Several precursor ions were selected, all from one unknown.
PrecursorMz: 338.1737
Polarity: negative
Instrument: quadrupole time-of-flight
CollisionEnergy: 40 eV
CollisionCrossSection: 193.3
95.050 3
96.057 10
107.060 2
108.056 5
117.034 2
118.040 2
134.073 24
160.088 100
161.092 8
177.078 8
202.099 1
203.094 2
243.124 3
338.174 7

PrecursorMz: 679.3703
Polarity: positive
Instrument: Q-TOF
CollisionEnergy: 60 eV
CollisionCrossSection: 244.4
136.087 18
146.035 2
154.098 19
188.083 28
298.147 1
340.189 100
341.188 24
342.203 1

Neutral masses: 339.1810 from 338.1737 as [M-H]-, 339.1815 from 679.3703 as [2M+H]+.
What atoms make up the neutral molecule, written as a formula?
C17H21N7O
Fragment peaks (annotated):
from the [2M+H]+ precursor, 340.189 C17H22N7O+, 188.083 C10H10N3O+, 136.087 C7H10N3+
Structural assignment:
Cc1nnc2n1CC(NC(=O)c1cnc3c(cnn3C(C)C)c1)CC2
